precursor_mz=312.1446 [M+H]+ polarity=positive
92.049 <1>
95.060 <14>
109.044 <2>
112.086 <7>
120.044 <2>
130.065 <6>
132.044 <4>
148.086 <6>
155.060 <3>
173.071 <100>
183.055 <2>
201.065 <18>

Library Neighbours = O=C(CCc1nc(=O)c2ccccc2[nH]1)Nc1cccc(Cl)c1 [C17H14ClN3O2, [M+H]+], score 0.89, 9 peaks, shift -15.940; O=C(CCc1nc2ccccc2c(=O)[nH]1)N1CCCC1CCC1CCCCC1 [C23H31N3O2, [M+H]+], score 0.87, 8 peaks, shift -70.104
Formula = C16H17N5O2
Smiles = Cc1n[nH]c(C)c1NC(=O)CCc1nc(=O)c2ccccc2[nH]1
Instrument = Orbitrap ID-X
Collision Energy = NCE 60
